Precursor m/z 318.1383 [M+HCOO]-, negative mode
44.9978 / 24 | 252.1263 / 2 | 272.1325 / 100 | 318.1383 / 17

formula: C11H17F2N5O
fragments: 272.1325 C11H16F2N5O-
smiles: Cn1nncc1CNC(=O)NC1CCC(F)(F)CC1
name: 1-(4,4-difluorocyclohexyl)-3-[(1-methyl-1H-1,2,3-triazol-5-yl)methyl]urea
instrument: Orbitrap ID-X
collision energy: 15% (normalized)
